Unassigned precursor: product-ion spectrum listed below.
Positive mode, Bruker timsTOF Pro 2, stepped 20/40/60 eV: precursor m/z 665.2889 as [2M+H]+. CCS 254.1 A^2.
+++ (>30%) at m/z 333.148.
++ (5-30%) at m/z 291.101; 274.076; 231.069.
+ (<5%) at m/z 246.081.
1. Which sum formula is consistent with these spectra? C17H21ClN4O
2. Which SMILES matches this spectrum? N1(Cc2ccc(Cl)cc2C#N)CCC2C(C1)NC(=O)N2C(C)C
3. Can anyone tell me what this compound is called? 2-{[(3aR,7aS)-2-oxo-1-(propan-2-yl)-octahydro-1H-imidazo[4,5-c]pyridin-5-yl]methyl}-5-chlorobenzonitrile
